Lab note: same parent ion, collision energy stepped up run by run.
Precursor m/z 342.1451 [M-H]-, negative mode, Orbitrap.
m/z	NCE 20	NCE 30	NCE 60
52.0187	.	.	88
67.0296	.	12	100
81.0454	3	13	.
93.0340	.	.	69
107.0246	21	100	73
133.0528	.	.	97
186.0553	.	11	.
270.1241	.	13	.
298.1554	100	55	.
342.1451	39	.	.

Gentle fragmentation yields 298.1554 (C17H20N3O2-) as the main ion, while stronger fragmentation makes 67.0296 (C3H3N2-) the main ion.
Product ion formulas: 298.1554 C17H20N3O2-; 270.1241 C15H16N3O2-; 186.0553 C11H8NO2-; 107.0246 C5H3N2O-; 93.0340 C6H5O-; 81.0454 C4H5N2-; 67.0296 C3H3N2-; 52.0187 C3H2N-. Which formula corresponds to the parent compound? C18H21N3O4. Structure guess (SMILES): O=C(Cn1ccc(C(=O)O)n1)N1CCCC1c1ccc(OCC)cc1.
